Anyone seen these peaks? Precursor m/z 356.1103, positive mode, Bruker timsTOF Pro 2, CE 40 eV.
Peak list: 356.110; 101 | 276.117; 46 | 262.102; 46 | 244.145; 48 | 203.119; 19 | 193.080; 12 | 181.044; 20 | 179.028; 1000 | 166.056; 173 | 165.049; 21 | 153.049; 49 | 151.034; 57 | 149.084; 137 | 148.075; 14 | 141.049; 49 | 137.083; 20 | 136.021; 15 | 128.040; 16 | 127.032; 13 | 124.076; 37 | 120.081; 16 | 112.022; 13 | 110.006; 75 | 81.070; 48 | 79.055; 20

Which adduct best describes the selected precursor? [M+H]+
Formula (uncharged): C15H21N3O3S2
Resolved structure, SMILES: s1c(C(=O)N2CCCCC2CS(C)(=O)=O)cc2c(C)nn(C)c12
